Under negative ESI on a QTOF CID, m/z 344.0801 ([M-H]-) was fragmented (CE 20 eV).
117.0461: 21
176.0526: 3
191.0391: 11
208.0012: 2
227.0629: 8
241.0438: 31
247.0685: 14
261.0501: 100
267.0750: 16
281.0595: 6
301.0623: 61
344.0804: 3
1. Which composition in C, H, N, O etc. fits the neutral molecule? C13H14F3N5OS
2. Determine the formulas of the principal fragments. 191.0391 C8H7N4S-
3. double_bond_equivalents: 8
4. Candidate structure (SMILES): c1ccc(-n2nnnc2CSC(C)C(=O)NCC(F)(F)F)cc1
5. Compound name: 2-{[(1-phenyl-1H-1,2,3,4-tetrazol-5-yl)methyl]sulfanyl}-N-(2,2,2-trifluoroethyl)propanamide
